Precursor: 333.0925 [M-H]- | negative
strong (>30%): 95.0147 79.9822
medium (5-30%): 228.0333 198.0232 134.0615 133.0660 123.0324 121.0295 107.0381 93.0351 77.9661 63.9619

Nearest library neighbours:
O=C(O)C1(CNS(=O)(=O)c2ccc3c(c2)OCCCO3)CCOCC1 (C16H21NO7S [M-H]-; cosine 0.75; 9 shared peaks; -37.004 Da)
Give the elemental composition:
C16H18N2O4S
Which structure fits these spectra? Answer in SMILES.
Cc1cnccc1CNS(=O)(=O)c1ccc2c(c1)OCCCO2
Instrument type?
Bruker timsTOF Pro 2
Collision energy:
60 eV
Collision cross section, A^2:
177.6
